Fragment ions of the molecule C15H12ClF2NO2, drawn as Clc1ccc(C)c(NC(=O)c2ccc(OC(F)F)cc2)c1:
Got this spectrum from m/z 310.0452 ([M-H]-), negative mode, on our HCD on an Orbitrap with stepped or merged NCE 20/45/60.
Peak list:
(75.0236 3) = C6H3-
(93.0341 9) = C6H5O-
(121.0290 18) = C7H5O2-
(143.0308 7)
(166.0059 10) = C8H5ClNO-
(224.0272 3) = C14H7ClN-
(272.0280 3) = C15H8ClFNO-
(292.0342 6) = C15H9ClF2NO-
(310.0450 100) = C15H11ClF2NO2-
